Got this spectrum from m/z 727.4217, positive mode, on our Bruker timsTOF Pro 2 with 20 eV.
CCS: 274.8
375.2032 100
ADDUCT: [2M+Na]+
NEUTRAL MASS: 352.2151
FORMULA: C22H28N2O2
SMILES: CCOc1ccc(CN(C)CC(=O)NC2CCCc3ccccc32)cc1
NAME: 2-{[(4-ethoxyphenyl)methyl](methyl)amino}-N-(1,2,3,4-tetrahydronaphthalen-1-yl)acetamide
